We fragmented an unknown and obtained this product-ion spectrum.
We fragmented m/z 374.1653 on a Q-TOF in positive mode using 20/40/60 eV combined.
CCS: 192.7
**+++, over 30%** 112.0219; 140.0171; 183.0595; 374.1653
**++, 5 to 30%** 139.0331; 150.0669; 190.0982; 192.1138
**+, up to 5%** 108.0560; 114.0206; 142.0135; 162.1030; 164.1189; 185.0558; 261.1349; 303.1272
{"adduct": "[M+H]+", "precursor_ion": "C18H24N5O2S+", "formula": "C18H23N5O2S", "rdbe": "10", "smiles": "CCc1ncc(C(=O)N2CCOC(c3ccnc(N4CCCC4)n3)C2)s1"}
